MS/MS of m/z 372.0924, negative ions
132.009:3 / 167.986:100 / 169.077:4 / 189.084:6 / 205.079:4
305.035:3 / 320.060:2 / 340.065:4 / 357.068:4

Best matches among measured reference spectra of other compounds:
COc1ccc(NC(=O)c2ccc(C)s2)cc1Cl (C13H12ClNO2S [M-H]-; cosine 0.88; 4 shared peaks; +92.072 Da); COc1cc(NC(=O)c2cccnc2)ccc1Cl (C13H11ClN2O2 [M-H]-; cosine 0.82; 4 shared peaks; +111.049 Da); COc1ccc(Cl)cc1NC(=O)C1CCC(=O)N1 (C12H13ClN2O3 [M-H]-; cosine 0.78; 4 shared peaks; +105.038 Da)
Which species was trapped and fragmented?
[M-H]-
Neutral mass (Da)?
373.0993
Formula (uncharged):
C19H17ClFN3O2
PRECURSOR_FORMULA:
C19H16ClFN3O2-
Determine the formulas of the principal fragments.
357.068 C18H13ClFN3O2-, 340.065 C18H12ClFN3O-, 189.084 C11H10FN2-, 169.077 C11H9N2-, 167.986 C7H3ClNO2-
What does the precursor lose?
CH3 (a methyl radical) to 357.068, CH4O (methanol) to 340.065
Any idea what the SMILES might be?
COc1ccc(Cl)cc1NC(=O)c1ccc(-n2nc(C)cc2C)c(F)c1
Which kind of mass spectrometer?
Bruker timsTOF Pro 2
Collision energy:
40 eV
CCS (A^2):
194.4
